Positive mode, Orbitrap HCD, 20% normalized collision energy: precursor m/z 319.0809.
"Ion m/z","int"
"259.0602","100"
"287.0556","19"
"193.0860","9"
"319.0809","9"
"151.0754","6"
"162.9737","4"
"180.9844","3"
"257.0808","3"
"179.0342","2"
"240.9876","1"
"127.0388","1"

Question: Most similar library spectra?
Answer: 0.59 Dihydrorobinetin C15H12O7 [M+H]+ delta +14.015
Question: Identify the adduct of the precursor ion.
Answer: [M+H]+
Question: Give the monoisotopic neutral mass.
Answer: 318.0740
Question: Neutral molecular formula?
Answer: C16H14O7
Question: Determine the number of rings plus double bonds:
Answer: 10
Question: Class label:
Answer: 1-benzopyrans
Question: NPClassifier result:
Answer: Polyketides / Xanthones
Question: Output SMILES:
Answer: COC(=O)C1c2c(oc3cc(CO)cc(O)c3c2=O)C=CC1O
Question: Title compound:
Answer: AGI-B4
Question: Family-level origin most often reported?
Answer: Trichocomaceae
